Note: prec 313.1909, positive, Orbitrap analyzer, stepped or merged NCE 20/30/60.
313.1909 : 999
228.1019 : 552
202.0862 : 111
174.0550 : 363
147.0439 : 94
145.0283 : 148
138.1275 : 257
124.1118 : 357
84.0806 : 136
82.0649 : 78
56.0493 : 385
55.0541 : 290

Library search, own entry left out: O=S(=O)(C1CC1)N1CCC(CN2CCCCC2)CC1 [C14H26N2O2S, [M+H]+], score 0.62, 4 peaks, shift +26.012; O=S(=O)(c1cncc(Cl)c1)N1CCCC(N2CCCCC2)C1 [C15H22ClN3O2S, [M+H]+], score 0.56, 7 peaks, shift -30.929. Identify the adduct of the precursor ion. [M+H]+. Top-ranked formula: C19H24N2O2. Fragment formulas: 228.1019 C14H14NO2+; 174.0550 C10H8NO2+; 145.0283 C9H5O2+; 138.1275 C9H16N+; 124.1118 C8H14N+; 84.0806 C5H10N+; 56.0493 C3H6N+; 55.0541 C4H7+. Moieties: tertiary amine, benzene ring, piperidine. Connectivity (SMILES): c1cccc2c(N3CCC(N4CCCCC4)CC3)cc(=O)oc12. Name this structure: 4-(1',4-bipiperidin-1-yl)-2H-chromen-2-one.
